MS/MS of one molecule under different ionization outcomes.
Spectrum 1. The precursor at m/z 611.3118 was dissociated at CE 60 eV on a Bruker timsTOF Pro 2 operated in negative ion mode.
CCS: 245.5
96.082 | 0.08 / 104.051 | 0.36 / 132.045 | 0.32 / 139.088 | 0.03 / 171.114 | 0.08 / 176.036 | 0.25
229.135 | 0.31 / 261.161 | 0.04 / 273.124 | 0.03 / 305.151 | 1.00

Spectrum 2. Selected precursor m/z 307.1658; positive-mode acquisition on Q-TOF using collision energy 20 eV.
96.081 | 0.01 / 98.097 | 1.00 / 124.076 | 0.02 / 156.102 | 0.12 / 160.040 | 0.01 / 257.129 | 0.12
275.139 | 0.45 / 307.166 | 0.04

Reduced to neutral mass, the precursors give 306.1595 from 611.3118 as [2M-H]-; 306.1585 from 307.1658 as [M+H]+.
Question: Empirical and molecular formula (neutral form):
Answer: C16H22N2O4
Question: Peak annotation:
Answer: from the [2M-H]- precursor, 305.151 C16H21N2O4-, 229.135 C14H17N2O-, 176.036 C9H6NO3-, 132.045 C8H6NO-, 104.051 C7H6N-
Question: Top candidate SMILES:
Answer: COC1(C)CCCN(C(=O)NCc2cccc(C(=O)O)c2)C1
